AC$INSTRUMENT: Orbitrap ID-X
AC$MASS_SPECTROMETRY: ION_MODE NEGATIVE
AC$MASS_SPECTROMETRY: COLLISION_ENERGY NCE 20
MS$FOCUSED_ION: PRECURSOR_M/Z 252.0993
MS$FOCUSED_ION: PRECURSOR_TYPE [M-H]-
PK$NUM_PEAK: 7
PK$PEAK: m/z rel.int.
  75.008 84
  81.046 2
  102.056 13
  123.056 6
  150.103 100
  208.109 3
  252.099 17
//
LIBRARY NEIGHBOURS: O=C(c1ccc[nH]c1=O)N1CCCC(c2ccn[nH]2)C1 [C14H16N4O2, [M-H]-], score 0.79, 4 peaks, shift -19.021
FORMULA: C11H15N3O4
FRAGMENTS: 150.103 C8H12N3-; 123.056 C6H7N2O-; 102.056 C4H8NO2-; 75.008 C2H3O3-
SMILES: CCN1C(=O)COC(C(=O)O)C1c1ccnn1C
